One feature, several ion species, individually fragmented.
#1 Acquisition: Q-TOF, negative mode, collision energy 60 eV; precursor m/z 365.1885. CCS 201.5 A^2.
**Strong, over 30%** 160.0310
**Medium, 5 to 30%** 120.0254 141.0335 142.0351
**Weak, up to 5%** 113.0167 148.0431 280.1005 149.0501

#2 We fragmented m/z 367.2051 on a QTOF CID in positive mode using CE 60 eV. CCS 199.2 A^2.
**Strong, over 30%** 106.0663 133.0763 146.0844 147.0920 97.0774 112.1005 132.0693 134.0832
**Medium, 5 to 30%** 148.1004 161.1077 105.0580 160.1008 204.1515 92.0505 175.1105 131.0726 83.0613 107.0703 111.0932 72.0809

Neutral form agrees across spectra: 366.1958 from 365.1885 as [M-H]-; 366.1978 from 367.2051 as [M+H]+.
What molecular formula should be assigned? C20H23FN6. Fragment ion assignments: from the [M+H]+ precursor, 161.1077 C10H13N2+, 147.0920 C9H11N2+, 133.0763 C8H9N2+, 112.1005 C6H12N2+, 97.0774 C5H9N2+. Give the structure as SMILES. CCN1CCN(c2ccc(CNc3ncnc4c(F)cccc34)cn2)CC1.
